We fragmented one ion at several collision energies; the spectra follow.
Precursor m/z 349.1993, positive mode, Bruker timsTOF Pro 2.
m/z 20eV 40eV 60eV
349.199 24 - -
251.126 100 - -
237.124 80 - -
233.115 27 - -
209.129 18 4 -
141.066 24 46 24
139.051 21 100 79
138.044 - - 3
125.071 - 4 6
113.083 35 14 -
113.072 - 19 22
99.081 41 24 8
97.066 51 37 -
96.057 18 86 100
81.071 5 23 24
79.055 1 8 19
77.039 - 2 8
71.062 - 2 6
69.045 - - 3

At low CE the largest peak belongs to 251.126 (C10H15N6O2+); by high CE, 96.057 (C4H6N3+) is largest.
Adduct: [M+H]+
Formula: C16H24N6O3
Smiles: Cc1nn(C)c(OCC2CCCCO2)c1C(=O)NCc1cnn(C)n1
